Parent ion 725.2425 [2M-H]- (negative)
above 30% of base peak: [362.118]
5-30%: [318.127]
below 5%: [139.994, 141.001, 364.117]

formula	C17H21N3O4S
rdbe	9
smiles	CCC(C)n1ncc(NS(=O)(=O)c2ccc(C(=O)O)cc2)c1C1CC1
name	4-{[1-(butan-2-yl)-5-cyclopropyl-1H-pyrazol-4-yl]sulfamoyl}benzoic acid
instrument	Bruker timsTOF Pro 2
collision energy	40 eV
ccs	267.2
